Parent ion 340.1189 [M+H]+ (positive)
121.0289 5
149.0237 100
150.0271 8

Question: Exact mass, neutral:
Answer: 339.1107
Question: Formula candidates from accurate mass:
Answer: C8H20ClF2N5O5 (-1.4 ppm), C9H18FN7O4S (-2.6 ppm), C19H17NO5 (+2.8 ppm), C9H16ClF2N9O (-5.4 ppm), C13H18N5O4P (+5.8 ppm); 66 CHNOPSFCl formulas within 10 ppm
Question: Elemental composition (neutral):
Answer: C19H17NO5
Question: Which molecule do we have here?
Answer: (3S,4R)-1-(1,3-dioxaindane-4-carbonyl)-4-phenylpyrrolidine-3-carboxylic acid
Question: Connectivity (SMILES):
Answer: O=C(O)C1CN(C(=O)c2cccc3c2OCO3)CC1c1ccccc1
Question: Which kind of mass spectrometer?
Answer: Bruker timsTOF Pro 2
Question: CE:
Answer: 40 eV
Question: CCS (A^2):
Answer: 177.6
